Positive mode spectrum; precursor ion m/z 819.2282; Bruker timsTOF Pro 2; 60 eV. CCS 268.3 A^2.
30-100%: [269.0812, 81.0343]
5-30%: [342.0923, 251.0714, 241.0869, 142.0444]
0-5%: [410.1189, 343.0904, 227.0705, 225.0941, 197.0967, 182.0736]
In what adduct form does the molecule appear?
[2M+H]+
What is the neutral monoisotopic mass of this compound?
409.1096
Molecular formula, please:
C21H19N3O4S
Which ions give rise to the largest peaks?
142.0444 C5H8N3S+, 81.0343 C5H5O+
Candidate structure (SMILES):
Cc1c(O)ccc2c(CSc3nnc(C4CC4)n3Cc3ccco3)cc(=O)oc12
